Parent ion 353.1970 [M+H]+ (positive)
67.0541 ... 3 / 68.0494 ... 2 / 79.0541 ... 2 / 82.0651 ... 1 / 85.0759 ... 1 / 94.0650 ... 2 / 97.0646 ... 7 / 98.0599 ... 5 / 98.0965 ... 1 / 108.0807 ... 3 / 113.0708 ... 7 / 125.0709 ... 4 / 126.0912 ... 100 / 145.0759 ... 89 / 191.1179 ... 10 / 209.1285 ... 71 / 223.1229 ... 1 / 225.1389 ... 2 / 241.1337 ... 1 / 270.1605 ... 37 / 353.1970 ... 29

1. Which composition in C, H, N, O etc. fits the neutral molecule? C20H24N4O2
2. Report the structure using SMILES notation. Cc1cc(CNC2CC(Cn3ccnc3-c3ccccc3)CC2O)no1
3. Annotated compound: rac-(1R,2R)-2-{[(5-methyl-1,2-oxazol-3-yl)methyl]amino}-4-[(2-phenyl-1H-imidazol-1-yl)methyl]cyclopentan-1-ol
4. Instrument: Orbitrap ID-X
5. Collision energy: NCE 30
